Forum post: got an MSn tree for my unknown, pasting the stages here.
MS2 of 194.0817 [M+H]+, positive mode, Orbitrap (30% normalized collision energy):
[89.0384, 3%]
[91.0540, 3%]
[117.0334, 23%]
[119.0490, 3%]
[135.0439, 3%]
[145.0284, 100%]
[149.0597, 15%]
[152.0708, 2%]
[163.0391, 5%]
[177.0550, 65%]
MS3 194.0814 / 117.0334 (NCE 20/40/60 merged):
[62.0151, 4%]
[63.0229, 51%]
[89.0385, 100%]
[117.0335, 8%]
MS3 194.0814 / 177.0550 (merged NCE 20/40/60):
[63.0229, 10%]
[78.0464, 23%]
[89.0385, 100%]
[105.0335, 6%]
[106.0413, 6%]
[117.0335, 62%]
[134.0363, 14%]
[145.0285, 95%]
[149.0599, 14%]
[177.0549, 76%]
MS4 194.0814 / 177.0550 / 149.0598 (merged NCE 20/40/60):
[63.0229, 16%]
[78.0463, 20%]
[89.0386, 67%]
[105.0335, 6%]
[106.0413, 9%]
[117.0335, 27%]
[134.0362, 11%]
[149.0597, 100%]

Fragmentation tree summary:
C10H12NO3+, minus C2H7NO2 gives C8H5O+
C10H12NO3+, minus H3N gives C10H9O3+, minus CO gives C9H9O2+
Q: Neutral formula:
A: C10H11NO3
Q: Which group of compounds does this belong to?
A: Phenylpropanoids and polyketides > Cinnamic acids and derivatives > Hydroxycinnamic acids and derivatives
Q: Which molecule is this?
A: Ferulamide
Q: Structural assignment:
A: COc1cc(C=CC(N)=O)ccc1O
